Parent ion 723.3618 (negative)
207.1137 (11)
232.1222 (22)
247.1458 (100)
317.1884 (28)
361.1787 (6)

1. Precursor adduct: [2M-H]-
2. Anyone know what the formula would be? C19H26N2O5
3. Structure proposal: COc1ccc(NC(=O)C(C)(C)C(=O)O)cc1NC(=O)C1CCCCC1
4. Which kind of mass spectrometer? Bruker timsTOF Pro 2
5. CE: 40 eV
6. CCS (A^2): 263.5
